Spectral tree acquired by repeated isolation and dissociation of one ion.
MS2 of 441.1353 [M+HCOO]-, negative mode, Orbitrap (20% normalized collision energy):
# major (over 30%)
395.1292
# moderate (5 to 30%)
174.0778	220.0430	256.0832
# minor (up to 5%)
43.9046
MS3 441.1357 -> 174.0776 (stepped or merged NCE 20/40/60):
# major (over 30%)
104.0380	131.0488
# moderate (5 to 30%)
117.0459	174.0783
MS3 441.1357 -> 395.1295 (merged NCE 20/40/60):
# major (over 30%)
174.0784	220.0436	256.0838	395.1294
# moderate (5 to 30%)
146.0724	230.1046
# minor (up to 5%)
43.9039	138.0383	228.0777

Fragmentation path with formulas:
C20H21N6O4S- -(CH2O2)-> C19H19N6O2S-
- Formula: C19H20N6O2S
- Predicted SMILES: N(C(=O)CCC(=O)N1CCc2sccc2C1)c1cccc(-c2nnnn2C)c1
